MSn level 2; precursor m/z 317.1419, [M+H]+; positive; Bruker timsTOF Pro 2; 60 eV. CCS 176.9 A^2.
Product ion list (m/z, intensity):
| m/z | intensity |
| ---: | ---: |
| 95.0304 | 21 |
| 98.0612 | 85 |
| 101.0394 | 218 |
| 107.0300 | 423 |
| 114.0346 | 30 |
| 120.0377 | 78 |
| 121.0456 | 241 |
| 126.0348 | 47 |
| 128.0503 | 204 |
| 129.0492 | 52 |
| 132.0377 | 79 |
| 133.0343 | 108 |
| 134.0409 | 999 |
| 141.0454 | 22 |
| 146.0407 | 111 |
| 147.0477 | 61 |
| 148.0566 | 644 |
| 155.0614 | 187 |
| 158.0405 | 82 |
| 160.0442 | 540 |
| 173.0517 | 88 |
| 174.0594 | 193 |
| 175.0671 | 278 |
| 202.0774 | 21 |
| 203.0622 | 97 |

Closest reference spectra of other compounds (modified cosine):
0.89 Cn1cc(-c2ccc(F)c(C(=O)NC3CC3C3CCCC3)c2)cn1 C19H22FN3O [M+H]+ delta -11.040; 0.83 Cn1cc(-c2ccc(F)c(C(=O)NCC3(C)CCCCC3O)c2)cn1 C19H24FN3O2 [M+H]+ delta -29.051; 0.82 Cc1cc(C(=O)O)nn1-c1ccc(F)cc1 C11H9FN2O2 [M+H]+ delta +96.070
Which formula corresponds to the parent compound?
C16H17FN4O2
Assigned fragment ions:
175.0671 C10H8FN2+, 174.0594 C10H7FN2+, 160.0442 C9H5FN2+, 148.0566 C9H7FN+, 146.0407 C9H5FN+, 134.0409 C8H5FN+, 133.0343 C8H4FN+, 107.0300 C7H4F+
Substructure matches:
amide, lactam, benzene ring, pyrazole, aryl fluoride
Elucidated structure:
c1cc(F)c(C(=O)NC2(C)CCNC2=O)cc1-c1cnn(C)c1
Assigned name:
2-fluoro-5-(1-methyl-1H-pyrazol-4-yl)-N-(3-methyl-2-oxopyrrolidin-3-yl)benzamide
